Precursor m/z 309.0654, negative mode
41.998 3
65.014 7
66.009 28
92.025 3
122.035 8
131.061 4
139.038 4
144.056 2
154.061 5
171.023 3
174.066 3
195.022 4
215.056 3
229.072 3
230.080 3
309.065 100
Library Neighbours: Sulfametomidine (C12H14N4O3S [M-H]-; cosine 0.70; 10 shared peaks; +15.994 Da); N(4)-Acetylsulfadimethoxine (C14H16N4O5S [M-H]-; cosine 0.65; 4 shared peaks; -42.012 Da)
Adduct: [M-H]-
Candidate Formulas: C14H21Cl2FS (+0.6 ppm), C13H15N2O5P (+2.6 ppm), C12H14N4O4S (-2.9 ppm), C16H6N8 (+3.7 ppm), C13H20Cl2O4 (-3.8 ppm); 35 CHNOPSFCl formulas within 5 ppm
Formula: C12H14N4O4S
Fragments: 154.061 C6H8N3O2-; 139.038 C5H5N3O2-; 122.035 C5H4N3O-; 92.025 C4H2N3-
Class: Benzene and substituted derivatives / Benzenesulfonamides
Name: sulfadimethoxine
Smiles: COc1cc(NS(=O)(=O)c2ccc(N)cc2)nc(OC)n1
Instrument: Orbitrap ID-X
Collision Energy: merged NCE 20/45/60
